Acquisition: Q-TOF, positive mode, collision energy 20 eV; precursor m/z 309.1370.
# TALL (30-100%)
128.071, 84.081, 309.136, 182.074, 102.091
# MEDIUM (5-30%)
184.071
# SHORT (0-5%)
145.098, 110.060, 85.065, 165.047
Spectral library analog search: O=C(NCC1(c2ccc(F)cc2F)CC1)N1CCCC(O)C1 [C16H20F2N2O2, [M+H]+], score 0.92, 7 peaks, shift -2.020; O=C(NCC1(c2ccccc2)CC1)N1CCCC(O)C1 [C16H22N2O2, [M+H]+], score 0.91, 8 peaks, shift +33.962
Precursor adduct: [M+H]+
What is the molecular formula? C16H21ClN2O2
Annotated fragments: 182.074 C10H13ClN+; 145.098 C6H13N2O2+; 128.071 C6H10NO2+; 102.091 C5H12NO+; 84.081 C5H10N+
Anything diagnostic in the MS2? 84.081 = tetrahydropyridinium (piperidine type)
Enter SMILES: c1cc(C2(CNC(=O)N3CCCC(O)C3)CC2)ccc1Cl
